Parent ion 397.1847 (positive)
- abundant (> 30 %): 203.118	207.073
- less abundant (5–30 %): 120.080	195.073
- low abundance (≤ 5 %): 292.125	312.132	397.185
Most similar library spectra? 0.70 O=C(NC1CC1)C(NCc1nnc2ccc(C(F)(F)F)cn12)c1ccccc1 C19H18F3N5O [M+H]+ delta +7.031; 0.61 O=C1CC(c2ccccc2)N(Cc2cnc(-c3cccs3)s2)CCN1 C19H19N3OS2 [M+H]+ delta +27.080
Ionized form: [M+H]+
What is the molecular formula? C22H22F2N4O
Fragment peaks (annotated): 207.073 C11H9F2N2+, 203.118 C12H15N2O+, 195.073 C10H9F2N2+, 120.080 C8H10N+
SMILES: Cn1cc(CNc2cccc(CN3CCCC3=O)c2)c(-c2cc(F)ccc2F)n1
Instrument: Orbitrap ID-X
Energy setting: NCE 15
